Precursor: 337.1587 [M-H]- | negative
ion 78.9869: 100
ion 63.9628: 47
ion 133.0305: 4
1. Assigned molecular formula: C17H26N2O3S
2. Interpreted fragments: 78.9869 CH3O2S-; 63.9628 O2S-
3. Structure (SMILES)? CC(NC(=O)NCC1(S(C)(=O)=O)CCC1)C(C)c1ccccc1
4. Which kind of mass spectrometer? Bruker timsTOF Pro 2
5. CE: 60 eV
6. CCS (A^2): 184.8
